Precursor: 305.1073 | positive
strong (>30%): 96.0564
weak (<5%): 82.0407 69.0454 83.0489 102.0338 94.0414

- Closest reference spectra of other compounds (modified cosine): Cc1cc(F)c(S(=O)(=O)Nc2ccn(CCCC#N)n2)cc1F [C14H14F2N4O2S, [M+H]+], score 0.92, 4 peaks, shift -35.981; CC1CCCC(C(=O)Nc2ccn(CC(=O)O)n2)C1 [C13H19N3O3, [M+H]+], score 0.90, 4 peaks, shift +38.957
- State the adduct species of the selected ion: [M+H]+
- What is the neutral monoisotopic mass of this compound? 304.0994
- Best-fit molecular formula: C14H16N4O2S
- Which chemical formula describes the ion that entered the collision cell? C14H17N4O2S+
- Annotation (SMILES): CC(C)CN(c1cn[nH]c1)S(=O)(=O)c1cccc(C#N)c1
- Instrument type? Bruker timsTOF Pro 2
- Energy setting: 40 eV
- CCS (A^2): 178.4
